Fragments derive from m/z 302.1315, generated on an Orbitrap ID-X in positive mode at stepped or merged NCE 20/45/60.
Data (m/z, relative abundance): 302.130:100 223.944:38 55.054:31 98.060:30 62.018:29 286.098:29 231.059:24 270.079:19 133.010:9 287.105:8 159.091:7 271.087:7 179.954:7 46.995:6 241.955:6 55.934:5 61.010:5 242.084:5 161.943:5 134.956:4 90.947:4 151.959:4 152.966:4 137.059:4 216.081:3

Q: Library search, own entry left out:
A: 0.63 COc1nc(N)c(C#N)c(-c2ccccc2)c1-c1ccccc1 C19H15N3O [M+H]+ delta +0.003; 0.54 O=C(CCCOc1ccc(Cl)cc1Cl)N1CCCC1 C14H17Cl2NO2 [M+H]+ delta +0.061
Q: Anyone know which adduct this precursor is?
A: [M+H]+
Q: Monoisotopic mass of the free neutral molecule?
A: 301.1249
Q: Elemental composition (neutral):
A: C16H19N3OS
Q: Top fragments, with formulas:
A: 231.059 C12H11N2OS+, 98.060 C5H8NO+, 55.054 C4H7+
Q: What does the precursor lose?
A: C4H9N (pyrrolidine) to 231.059
Q: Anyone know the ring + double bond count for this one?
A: 9
Q: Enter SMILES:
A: CN(C)c1nc(-c2ccccc2)c(C(=O)N2CCCC2)s1
Q: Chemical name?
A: N,N-dimethyl-4-phenyl-5-(1-pyrrolidinylcarbonyl)-1,3-thiazol-2-amine
